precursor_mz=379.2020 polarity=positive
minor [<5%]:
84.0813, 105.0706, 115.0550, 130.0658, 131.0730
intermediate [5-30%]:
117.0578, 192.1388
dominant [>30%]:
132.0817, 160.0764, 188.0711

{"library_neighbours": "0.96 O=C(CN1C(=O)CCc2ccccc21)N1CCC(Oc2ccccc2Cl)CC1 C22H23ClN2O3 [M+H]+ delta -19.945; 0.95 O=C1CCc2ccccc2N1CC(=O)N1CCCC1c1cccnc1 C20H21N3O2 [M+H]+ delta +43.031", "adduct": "[M+H]+", "formula": "C23H26N2O3", "fragments": "192.1388 C12H18NO+; 188.0711 C11H10NO2+; 160.0764 C10H10NO+; 132.0817 C9H10N+; 117.0578 C8H7N+; 115.0550 C9H7+; 84.0813 C5H10N+", "smiles": "Cc1ccc(OC2CCN(C(=O)CN3C(=O)CCc4ccccc43)CC2)cc1", "instrument": "Bruker timsTOF Pro 2", "collision_energy": "stepped 20/40/60 eV", "ccs": "290.5"}
